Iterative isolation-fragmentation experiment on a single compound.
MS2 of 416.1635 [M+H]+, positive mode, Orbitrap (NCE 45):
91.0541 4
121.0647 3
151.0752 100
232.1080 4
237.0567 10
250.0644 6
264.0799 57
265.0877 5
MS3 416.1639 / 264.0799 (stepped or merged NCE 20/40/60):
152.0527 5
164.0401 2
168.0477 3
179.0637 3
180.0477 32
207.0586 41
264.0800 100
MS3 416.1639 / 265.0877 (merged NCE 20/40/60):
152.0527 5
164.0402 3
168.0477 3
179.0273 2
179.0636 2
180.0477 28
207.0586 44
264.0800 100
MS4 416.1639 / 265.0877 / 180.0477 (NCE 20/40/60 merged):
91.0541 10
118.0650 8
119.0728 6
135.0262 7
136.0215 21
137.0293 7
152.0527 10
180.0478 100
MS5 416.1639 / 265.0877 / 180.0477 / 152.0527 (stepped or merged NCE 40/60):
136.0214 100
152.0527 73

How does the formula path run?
C21H26N3O4S+, minus C9H12O2 gives C12H14N3O2S+
C21H26N3O4S+, minus C9H11O2 gives C12H15N3O2S+
FORMULA: C21H25N3O4S
SMILES: O(C)c1cc(CSc2c(CCC)cnc3c2c(=O)n(C)c(=O)n3C)cc(OC)c1
